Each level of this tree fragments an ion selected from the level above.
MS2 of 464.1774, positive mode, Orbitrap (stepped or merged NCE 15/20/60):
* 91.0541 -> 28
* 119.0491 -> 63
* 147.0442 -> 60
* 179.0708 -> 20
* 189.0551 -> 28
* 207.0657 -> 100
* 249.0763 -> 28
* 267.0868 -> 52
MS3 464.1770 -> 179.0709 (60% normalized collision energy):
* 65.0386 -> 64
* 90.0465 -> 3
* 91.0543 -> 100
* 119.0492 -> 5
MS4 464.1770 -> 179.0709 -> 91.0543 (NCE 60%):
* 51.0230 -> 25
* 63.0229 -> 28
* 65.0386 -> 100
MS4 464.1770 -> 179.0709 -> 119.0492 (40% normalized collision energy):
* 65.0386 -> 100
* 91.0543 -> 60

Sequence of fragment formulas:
C19H30NO12+ -(C9H19NO9)-> C10H11O3+ -(C3H4O3)-> C7H7+
C19H30NO12+ -(C9H19NO9)-> C10H11O3+ -(C2H4O2)-> C8H7O+
{"adduct": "[M+NH4]+", "formula": "C19H26O12", "np_class": "Terpenoids; Monoterpenoids", "smiles": "COC(=O)C1=COC(OC2OC(CO)C(O)C(O)C2O)C2C(COC(C)=O)=CC(O)C12", "name": "Daphylloside", "main_family": "Rubiaceae"}
